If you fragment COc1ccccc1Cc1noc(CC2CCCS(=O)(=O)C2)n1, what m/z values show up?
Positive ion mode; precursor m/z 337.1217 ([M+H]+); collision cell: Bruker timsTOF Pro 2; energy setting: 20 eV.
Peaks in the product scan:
| m/z | Intensität |
| --- | --- |
| 91.055 | 11 |
| 93.070 | 4 |
| 121.065 | 100 |
| 147.048 | 6 |
| 163.086 | 38 |
| 175.042 | 7 |
| 198.030 | 2 |
| 334.105 | 2 |
| 337.122 | 85 |
